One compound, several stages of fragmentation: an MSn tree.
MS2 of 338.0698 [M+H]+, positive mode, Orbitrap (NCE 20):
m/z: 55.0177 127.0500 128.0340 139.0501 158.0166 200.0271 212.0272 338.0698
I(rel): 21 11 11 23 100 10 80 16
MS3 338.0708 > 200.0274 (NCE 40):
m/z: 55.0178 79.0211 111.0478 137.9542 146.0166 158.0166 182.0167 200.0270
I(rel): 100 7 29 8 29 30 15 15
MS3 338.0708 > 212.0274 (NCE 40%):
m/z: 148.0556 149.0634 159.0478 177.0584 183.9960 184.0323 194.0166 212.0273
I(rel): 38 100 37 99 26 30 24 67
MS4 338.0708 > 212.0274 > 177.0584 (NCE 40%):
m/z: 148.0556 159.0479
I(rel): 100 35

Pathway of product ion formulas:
C15H14ClFN3O3+ -(C6H6N2O2)-> C9H8ClFNO+
C15H14ClFN3O3+ -(C5H6N2O2)-> C10H8ClFNO+ -(Cl)-> C10H8FNO+
1. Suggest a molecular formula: C15H13ClFN3O3
2. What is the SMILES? Cc1cc(C(=O)N2CC(C(=O)Nc3ccc(F)c(Cl)c3)C2)no1
